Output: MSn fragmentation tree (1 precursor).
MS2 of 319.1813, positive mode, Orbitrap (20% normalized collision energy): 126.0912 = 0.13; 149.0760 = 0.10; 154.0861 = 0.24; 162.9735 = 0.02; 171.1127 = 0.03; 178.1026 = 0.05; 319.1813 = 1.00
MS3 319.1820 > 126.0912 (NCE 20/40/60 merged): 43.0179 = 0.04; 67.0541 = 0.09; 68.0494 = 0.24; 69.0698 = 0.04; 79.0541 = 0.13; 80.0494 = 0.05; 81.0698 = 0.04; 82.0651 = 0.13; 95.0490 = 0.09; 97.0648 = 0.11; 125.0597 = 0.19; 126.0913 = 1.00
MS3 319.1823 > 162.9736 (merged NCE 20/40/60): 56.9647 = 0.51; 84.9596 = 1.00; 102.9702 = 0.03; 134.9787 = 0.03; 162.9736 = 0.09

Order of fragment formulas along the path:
C18H24FN2O2+ -(C11H12FNO)-> C7H12NO+
{"adduct": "[M+H]+", "formula": "C18H23FN2O2", "smiles": "O=C(NCC1(c2ccc(F)cc2)CC1)C12CNCC1CCOC2"}
